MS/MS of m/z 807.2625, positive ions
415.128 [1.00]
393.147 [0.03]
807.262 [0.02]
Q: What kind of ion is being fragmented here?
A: [2M+Na]+
Q: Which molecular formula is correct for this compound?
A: C22H20N2O5
Q: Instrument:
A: Bruker timsTOF Pro 2
Q: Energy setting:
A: 20/40/60 eV combined
Q: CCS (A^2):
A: 284.4
